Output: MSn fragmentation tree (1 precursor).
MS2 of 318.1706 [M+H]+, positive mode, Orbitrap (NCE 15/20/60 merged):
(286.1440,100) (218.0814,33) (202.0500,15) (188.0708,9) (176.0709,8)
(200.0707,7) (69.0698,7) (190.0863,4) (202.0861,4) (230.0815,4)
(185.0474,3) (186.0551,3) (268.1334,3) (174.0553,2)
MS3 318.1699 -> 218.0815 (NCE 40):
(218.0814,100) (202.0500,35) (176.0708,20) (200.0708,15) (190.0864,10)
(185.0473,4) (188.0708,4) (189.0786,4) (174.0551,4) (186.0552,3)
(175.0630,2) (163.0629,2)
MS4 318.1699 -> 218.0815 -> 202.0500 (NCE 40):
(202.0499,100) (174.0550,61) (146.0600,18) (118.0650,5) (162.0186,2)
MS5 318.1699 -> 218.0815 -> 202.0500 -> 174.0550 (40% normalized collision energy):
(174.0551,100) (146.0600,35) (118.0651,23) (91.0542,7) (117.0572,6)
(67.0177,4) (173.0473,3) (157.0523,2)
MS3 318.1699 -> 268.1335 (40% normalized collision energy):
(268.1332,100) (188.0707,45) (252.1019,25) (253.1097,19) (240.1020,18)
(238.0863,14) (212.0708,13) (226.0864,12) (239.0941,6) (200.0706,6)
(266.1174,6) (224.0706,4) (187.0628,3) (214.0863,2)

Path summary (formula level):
C18H24NO4+ -(C6H12O)-> C12H12NO3+ -(CH4)-> C11H8NO3+ -(CO)-> C10H8NO2+
C18H24NO4+ -(CH6O2)-> C17H18NO2+
Molecular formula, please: C18H23NO4. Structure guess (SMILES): COc1c2c(nc3occc13)C(CC=C(C)C)(OC)C(O)CC2. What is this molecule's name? Haplophyllidine. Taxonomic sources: Haplophyllum acutifolium.
